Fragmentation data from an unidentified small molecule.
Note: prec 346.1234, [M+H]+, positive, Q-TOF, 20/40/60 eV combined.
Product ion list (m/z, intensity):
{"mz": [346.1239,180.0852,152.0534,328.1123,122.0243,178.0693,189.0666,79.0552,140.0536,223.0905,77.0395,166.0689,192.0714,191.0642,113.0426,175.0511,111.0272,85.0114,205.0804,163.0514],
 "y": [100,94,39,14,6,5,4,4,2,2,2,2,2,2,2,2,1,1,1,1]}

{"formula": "C17H19N3O3S", "smiles": "C1CCc2nc(CCCNC(=O)c3ccc(C(=O)O)cn3)sc2C1", "name": "6-{[3-(4,5,6,7-tetrahydro-1,3-benzothiazol-2-yl)propyl]carbamoyl}pyridine-3-carboxylic acid"}
